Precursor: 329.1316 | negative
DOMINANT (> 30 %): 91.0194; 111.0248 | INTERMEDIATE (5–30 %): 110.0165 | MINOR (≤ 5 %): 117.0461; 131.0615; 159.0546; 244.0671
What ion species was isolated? [M-H]-
Exact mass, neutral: 330.1380
Which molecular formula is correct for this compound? C18H19FN2O3
Parent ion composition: C18H18FN2O3-
Substructures: amide, phenol, aniline nitrogen, benzene ring, aryl fluoride
SMILES: C(=O)(Nc1ccc(NC2CCOCC2)cc1)c1c(O)cccc1F
MS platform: Bruker timsTOF Pro 2
Which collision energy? 60 eV
CCS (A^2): 186.2
